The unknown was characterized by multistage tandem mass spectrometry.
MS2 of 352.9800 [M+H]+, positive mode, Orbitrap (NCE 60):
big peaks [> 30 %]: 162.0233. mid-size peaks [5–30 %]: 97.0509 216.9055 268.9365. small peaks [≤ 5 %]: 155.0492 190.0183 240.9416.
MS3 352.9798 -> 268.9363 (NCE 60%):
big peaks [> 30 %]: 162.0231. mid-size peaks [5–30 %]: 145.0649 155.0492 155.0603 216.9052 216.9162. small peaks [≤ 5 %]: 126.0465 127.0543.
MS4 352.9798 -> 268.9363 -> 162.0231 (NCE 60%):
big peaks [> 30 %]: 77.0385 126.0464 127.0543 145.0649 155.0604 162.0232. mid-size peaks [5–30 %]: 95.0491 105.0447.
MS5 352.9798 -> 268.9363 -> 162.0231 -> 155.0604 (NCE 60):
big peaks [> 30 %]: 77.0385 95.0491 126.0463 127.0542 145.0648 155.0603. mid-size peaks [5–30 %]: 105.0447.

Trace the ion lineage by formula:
C13H11BrClN4O+ -(C2H4N4)-> C11H7BrClO+ -(CBrO)-> C10H7Cl+
Question: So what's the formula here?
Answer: C13H10BrClN4O
Question: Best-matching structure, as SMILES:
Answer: Clc1cc(Br)ccc1-c1ccc(CNc2ncn[nH]2)o1
